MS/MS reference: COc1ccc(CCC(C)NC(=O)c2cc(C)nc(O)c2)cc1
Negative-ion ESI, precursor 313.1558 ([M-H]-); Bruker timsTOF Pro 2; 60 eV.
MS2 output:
66.035 7 C4H4N-
80.050 15 C5H6N-
93.034 3 C6H5O-
107.038 10 C6H5NO-
108.045 49 C6H6NO-
119.050 100 C8H7O-
145.065 7 C10H9O-
148.076 4 C9H10NO-
151.052 3 C7H7N2O2-
162.043 8 C8H6N2O2-
177.067 15 C9H9N2O2-
191.083 21 C10H11N2O2-
